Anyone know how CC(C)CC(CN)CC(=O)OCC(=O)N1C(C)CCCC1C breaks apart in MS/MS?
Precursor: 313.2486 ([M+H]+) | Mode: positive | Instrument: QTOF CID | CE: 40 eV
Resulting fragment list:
+++ (> 30 %)	142.123 [C8H16NO+]	172.134 [C9H18NO2+]
++ (5–30 %)	97.102 [C7H13+]	102.055 [C4H8NO2+]	112.113 [C7H14N+]	114.128 [C7H16N+]
+ (≤ 5 %)	76.040	83.086 [C6H11+]	126.128 [C8H16N+]
Ion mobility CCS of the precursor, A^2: 183.1
